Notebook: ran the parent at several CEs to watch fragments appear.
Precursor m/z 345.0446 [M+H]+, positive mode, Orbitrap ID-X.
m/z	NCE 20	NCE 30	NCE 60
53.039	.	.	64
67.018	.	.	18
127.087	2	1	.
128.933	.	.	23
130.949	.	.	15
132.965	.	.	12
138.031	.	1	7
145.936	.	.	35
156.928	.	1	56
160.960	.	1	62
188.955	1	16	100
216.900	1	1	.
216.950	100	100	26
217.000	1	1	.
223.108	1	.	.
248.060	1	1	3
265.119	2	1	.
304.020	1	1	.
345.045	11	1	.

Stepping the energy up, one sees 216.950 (C7H6BrO3+) lose its lead to 188.955 (C6H6BrO2+).
1. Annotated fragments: 216.950 C7H6BrO3+; 188.955 C6H6BrO2+; 160.960 C5H6BrO+; 156.928 C5H2BrO+; 145.936 C4H3BrO+; 132.965 C4H6Br+; 130.949 C4H4Br+; 128.933 C4H2Br+
2. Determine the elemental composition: C13H17BrN2O4
3. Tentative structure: c1c(Br)oc(CN2CCN(C(C)=O)CC2)c1C(=O)OC
